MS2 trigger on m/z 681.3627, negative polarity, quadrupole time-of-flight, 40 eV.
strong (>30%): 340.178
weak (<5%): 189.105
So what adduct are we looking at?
[2M-H]-
Mass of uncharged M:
341.1852
Empirical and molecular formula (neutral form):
C18H23N5O2
Output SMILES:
Cc1nc(C2CC2)ccc1C(=O)N(C)CC1OCCC1c1ncn[nH]1
Proper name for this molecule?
6-cyclopropyl-N,2-dimethyl-N-{[(2S,3S)-3-(1H-1,2,4-triazol-5-yl)oxolan-2-yl]methyl}pyridine-3-carboxamide
